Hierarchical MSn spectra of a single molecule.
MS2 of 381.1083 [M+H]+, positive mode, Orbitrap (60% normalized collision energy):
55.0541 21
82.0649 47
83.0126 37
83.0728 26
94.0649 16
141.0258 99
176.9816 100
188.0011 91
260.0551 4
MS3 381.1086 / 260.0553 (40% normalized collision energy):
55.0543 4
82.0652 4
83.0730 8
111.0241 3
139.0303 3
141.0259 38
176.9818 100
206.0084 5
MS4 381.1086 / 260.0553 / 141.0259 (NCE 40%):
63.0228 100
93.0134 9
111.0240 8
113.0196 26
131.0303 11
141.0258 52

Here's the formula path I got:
C18H19F2N2O3S+, minus C7H7NO gives C11H12F2NO2S+
Q: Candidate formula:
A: C18H18F2N2O3S
Q: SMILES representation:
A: O=C(Nc1ccccc1)C1CCN(S(=O)(=O)c2cccc(F)c2F)CC1
